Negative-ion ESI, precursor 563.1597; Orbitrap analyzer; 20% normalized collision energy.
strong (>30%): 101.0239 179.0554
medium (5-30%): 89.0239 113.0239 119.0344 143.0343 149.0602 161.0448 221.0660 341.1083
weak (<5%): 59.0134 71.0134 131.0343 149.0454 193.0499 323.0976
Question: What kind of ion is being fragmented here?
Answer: [M+HCOO]-
Question: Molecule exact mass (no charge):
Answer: 518.1636
Question: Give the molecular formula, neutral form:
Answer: C22H30O14
Question: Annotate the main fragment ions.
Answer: 179.0554 C6H11O6-, 101.0239 C4H5O3-, 89.0239 C3H5O3-
Question: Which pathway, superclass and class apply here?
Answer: Terpenoids / Monoterpenoids
Question: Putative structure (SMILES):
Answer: OC1C(COC2OC(CO)C(O)C(O)C2O)OC(OC2OC=C3C(=O)OCC=C3C2C=C)C(O)C1O
Question: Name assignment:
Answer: 6'-O-beta-D-Glucosylgentiopicroside
Question: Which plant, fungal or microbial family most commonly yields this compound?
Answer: Gentianaceae
